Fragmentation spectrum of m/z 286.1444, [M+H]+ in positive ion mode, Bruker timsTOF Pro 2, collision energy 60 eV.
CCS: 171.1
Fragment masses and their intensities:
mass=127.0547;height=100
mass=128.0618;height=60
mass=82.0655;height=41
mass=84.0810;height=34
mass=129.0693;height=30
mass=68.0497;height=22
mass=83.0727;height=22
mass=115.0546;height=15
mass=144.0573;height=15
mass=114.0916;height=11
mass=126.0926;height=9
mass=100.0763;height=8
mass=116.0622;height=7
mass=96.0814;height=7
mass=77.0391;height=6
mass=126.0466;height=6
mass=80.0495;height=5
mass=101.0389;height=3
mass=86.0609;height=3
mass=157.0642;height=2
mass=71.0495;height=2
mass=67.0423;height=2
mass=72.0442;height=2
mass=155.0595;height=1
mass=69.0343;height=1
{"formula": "C17H19NO3", "smiles": "O=C(COc1ccc2ccccc2c1)N1CCCC(O)C1", "name": "1-(3-hydroxypiperidin-1-yl)-2-(naphthalen-2-yloxy)ethan-1-one"}
